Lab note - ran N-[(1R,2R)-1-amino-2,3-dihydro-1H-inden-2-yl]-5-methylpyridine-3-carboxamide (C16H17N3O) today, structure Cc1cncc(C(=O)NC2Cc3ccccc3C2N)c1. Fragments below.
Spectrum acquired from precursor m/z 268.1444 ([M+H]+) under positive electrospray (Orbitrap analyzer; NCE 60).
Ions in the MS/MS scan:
abundant (30-100%): 92.0492 [C6H6N+] 110.0598 120.0442 [C7H6NO+] 65.0384
